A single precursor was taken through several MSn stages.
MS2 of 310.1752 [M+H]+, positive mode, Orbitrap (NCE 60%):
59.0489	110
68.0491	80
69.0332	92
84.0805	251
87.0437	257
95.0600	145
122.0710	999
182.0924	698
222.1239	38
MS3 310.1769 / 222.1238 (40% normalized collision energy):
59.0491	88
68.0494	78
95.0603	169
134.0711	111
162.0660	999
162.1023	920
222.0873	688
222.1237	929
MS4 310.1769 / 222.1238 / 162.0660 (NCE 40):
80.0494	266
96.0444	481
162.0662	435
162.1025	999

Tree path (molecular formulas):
C15H24N3O4+, minus C4H8O2 gives C11H16N3O2+, minus C3H8O gives C8H8N3O+
Formula	C15H23N3O4
Name	methyl 3-[3-(propan-2-yloxy)oxolan-3-yl]-5H,6H,7H,8H-[1,2,4]triazolo[4,3-a]pyridine-7-carboxylate
Smiles	COC(=O)C1CCn2c(nnc2C2(OC(C)C)CCOC2)C1
